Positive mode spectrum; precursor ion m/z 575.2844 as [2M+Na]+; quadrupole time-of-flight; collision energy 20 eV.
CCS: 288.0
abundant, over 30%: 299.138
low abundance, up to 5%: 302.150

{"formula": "C15H20N2O3", "fragments": "299.138 C15H20N2NaO3+", "rdbe": "7"}
